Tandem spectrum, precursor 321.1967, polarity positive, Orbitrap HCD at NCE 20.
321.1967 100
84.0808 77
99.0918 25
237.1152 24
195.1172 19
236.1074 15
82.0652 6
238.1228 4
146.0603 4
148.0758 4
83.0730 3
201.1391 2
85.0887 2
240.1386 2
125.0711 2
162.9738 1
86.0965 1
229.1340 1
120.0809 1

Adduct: [M+H-H2O]+
Candidate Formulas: C13H28ClFN6O (+0.8 ppm), C21H26N2O2 (+1.7 ppm), C13H30N4O4S (+3.6 ppm), C16H27ClN6 (+4.2 ppm); 14 CHNOPSFCl formulas within 5 ppm
Formula: C21H26N2O2
Diagnostic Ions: 84.0808 = tetrahydropyridinium (piperidine type)
Rdbe: 10
Class: Diphenylmethanes
Smiles: Cc1cccc(C(O)(C(=O)NN2CCCCC2)c2cccc(C)c2)c1
